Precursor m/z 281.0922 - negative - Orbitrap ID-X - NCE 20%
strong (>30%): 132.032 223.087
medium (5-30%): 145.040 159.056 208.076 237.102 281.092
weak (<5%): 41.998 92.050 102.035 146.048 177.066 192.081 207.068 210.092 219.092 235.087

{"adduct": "[M-H]-", "candidate_formulas": "C8H18N4O5S (-1.1 ppm), C11H23ClN2S2 (+1.3 ppm), C9H11FN8O2 (+2.0 ppm), C16H14N2O3 (-3.4 ppm), C9H19N2O6P (+5.0 ppm); 17 CHNOPSFCl formulas within 5 ppm", "formula": "C16H14N2O3", "class": "Organoheterocyclic compounds > Benzopyrazoles > Indazoles", "name": "bendazac", "smiles": "OC(=O)COc1nn(Cc2ccccc2)c2ccccc12"}
